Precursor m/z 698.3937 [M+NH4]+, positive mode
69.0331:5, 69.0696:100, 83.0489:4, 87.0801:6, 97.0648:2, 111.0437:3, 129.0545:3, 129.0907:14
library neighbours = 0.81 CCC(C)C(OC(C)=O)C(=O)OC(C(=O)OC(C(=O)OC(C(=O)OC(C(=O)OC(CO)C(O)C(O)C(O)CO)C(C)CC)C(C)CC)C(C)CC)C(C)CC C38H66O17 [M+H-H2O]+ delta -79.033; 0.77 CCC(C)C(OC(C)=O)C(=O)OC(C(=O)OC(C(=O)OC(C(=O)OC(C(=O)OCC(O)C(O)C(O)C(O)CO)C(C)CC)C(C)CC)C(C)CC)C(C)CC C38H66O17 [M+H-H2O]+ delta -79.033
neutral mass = 680.3619
formula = C32H56O15
fragments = 129.0907 C7H13O2+, 87.0801 C5H11O+, 83.0489 C5H7O+, 69.0696 C5H9+, 69.0331 C4H5O+
class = Peptidomimetics / Depsipeptides
smiles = CCC(C)C(OC(C)=O)C(=O)OC(C(=O)OC(C(=O)OC(C(=O)OCC(O)C(O)C(O)C(O)CO)C(C)CC)C(C)CC)C(C)CC
instrument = Orbitrap ID-X
collision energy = 60% (normalized)
